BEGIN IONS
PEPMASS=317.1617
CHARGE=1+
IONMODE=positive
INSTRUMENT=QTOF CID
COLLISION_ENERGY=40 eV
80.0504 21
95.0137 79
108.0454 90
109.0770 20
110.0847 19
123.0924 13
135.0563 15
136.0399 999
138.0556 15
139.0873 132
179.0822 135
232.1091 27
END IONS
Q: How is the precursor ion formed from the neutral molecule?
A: [M+H]+
Q: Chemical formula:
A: C16H20N4O3
Q: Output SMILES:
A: COc1ccc(C(=O)N2CCOCC2c2c(C)n[nH]c2C)cn1
